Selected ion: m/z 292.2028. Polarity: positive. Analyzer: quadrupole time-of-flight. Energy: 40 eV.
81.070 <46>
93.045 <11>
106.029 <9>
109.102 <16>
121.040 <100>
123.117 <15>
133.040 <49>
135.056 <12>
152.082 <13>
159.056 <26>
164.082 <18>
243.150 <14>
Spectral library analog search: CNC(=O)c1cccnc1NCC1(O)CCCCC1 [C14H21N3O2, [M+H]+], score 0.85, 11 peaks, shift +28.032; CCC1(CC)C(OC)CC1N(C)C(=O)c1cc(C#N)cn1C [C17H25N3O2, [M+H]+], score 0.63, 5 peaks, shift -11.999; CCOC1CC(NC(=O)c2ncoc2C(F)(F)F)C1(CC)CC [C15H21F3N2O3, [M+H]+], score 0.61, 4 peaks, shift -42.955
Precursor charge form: [M+H]+
Identify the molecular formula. C16H25N3O2
Canonical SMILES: CNC(=O)c1cccnc1NCC1(O)CCCC(C)(C)C1
What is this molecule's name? 2-{[(1-hydroxy-3,3-dimethylcyclohexyl)methyl]amino}-N-methylpyridine-3-carboxamide
